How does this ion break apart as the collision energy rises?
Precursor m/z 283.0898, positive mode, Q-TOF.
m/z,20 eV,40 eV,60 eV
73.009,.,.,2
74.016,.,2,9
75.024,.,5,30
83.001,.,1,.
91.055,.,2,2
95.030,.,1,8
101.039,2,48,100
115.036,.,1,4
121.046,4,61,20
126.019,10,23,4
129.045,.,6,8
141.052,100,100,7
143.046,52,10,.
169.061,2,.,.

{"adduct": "[M+H]+", "fragments": "143.046 C5H7N2O3+; 141.052 C8H7F2+; 126.019 C5H4NO3+", "formula": "C13H12F2N2O3", "smiles": "COc1cc(C(=O)NC(C)c2c(F)cccc2F)on1", "name": "N-[1-(2,6-difluorophenyl)ethyl]-3-methoxy-1,2-oxazole-5-carboxamide"}
